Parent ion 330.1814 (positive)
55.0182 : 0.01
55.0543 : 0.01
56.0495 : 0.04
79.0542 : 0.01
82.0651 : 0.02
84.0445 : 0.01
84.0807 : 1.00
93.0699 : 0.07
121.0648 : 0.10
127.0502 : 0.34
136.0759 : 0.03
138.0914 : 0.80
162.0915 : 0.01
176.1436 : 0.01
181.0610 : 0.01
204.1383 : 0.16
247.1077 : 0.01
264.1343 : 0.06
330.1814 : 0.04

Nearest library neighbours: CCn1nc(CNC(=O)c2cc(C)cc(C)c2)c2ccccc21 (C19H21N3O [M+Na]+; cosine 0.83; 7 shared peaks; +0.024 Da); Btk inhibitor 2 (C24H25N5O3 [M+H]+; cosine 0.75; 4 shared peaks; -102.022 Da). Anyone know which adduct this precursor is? [M+H]+. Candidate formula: C18H23N3O3. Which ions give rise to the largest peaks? 138.0914 C8H12NO+, 127.0502 C5H7N2O2+, 84.0807 C5H10N+. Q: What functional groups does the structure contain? amide, methoxy, piperidine, pyrimidine. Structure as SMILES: COc1cnc(OC2CCN(C(=O)C3CC4C=CC3C4)CC2)nc1. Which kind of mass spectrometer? Orbitrap ID-X. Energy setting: NCE 30.
